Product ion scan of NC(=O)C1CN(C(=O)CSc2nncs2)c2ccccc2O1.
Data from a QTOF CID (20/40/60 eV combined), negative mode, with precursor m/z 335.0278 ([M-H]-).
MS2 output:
|m/z|интенсивность|отнесение|
|-----|-----|-----|
|108.046|0.073|C6H6NO-|
|118.031|0.248|C7H4NO-|
|132.045|0.062|C8H6NO-|
|134.061|0.438|C8H8NO-|
|156.953|1.000|C4HN2OS2-|
|160.039|0.061|C9H6NO2-|
|232.010|0.060||
|249.034|0.261|C11H9N2O3S-|
CCS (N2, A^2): 171.1
